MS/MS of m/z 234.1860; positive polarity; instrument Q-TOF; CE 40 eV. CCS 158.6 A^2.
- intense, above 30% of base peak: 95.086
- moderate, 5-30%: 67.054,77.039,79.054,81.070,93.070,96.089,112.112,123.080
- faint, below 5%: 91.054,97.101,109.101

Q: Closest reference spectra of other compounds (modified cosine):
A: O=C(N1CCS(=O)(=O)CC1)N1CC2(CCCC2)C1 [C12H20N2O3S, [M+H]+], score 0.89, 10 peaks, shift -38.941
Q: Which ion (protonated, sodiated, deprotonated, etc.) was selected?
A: [M+H-H2O]+
Q: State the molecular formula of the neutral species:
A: C15H25NO2
Q: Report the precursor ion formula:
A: C15H24NO+
Q: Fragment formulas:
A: 95.086 C7H11+, 81.070 C6H9+, 67.054 C5H7+
Q: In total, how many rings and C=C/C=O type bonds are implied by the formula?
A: 4
Q: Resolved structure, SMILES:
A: O=C(CC1=CCCCC1)NCC1CCCC(O)C1
